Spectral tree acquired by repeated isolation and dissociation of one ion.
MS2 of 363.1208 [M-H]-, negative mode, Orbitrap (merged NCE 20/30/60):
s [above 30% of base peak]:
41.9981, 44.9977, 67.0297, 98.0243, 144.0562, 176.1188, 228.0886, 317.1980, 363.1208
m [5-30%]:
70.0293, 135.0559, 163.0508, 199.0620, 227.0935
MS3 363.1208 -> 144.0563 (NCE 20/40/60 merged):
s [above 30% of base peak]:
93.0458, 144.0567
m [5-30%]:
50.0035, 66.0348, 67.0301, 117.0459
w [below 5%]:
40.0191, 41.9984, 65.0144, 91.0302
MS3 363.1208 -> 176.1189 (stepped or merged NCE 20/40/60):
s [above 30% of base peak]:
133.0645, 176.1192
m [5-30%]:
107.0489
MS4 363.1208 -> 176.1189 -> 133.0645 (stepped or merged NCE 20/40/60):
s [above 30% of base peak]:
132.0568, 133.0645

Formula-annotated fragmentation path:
C18H15N6O3- -(C10H9N3O3)-> C8H6N3-
1. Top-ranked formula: C18H16N6O3
2. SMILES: O=C(CCc1nc(-c2ccco2)no1)NCc1ccnc(-n2ccnc2)c1
